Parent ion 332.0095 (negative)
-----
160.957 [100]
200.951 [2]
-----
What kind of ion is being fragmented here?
[M-H]-
Formulas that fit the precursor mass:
C13H13Cl2NO5 (-0.9 ppm), C8H10ClF2N3O7 (-2.3 ppm), C9H14ClFNO7P (-3.8 ppm), C9H6ClF2N7O3 (-6.3 ppm); 93 CHNOPSFCl formulas within 10 ppm
What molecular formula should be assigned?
C13H13Cl2NO5
MS2 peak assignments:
160.957 C6H3Cl2O-
Please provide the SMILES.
O=C(O)C1COCCN1C(=O)COc1cc(Cl)ccc1Cl
MS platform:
Bruker timsTOF Pro 2
Which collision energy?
20 eV
Collision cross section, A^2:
242.1
